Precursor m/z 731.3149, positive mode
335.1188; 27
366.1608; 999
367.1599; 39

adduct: [2M+H]+
formula: C16H23N5O3S
instrument: Bruker timsTOF Pro 2
collision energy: 40 eV
